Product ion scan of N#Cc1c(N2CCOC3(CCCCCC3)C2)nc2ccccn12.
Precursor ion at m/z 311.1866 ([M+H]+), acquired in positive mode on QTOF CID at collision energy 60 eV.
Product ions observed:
n m/e height Annotation
1 67.0546 34 C5H7+
2 78.0341 60 C5H4N+
3 81.0701 19 C6H9+
4 117.0452 28 C7H5N2+
5 118.0523 21 C7H6N2+
6 143.0485 34
7 144.0560 100 C8H6N3+
8 159.0672 31 C8H7N4+
9 171.0669 84 C9H7N4+
10 184.0741 22
11 185.0825 34 C10H9N4+
